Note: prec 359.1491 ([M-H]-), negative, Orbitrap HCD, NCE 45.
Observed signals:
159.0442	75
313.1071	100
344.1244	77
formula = C20H24O6
smiles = COc1cc(C2c3cc(O)c(OC)cc3CC(CO)C2CO)ccc1O
name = Isolariciresinol
reported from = Rubia yunnanensis, Taxus cuspidata, Taxus baccata, Salacia chinensis and others
